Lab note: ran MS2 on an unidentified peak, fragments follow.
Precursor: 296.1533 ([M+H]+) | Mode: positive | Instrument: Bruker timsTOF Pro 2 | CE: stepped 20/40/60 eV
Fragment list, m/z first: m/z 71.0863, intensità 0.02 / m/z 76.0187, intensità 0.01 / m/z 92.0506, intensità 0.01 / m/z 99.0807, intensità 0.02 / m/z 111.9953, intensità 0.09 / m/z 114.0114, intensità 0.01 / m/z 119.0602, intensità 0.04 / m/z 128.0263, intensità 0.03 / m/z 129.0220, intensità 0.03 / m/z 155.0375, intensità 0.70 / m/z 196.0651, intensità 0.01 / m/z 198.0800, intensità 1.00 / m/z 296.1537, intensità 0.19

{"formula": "C15H22ClN3O", "smiles": "CCC(C)CC(=O)N1CCN(c2ncccc2Cl)CC1", "name": "1-[4-(3-chloropyridin-2-yl)piperazin-1-yl]-3-methylpentan-1-one"}
